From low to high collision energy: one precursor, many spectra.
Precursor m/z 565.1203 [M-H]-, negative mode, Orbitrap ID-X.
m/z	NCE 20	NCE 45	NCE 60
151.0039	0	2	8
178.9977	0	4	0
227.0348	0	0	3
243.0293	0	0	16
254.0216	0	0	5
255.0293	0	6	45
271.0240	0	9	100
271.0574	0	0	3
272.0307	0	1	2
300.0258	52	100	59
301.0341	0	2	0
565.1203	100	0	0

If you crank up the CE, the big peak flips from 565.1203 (C25H25O15-) to 271.0240 (C14H7O6-).
Fragments	300.0258 C15H8O7-, 271.0240 C14H7O6-, 255.0293 C14H7O5-
Formula	C25H26O15
Np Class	Shikimates and Phenylpropanoids > Flavonoids
Smiles	O=c1c(OC2OC(CO)C(O)C2OC2OCC(O)C(O)C2O)c(-c2ccc(O)c(O)c2)oc2cc(O)cc(O)c12
Name	Quercetin 3-xylosyl-(1->2)-alpha-L-arabinofuranoside
Reported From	Persoonia gunnii, Cenarrhenes nitida, Bellendena montana, Andromeda polifolia
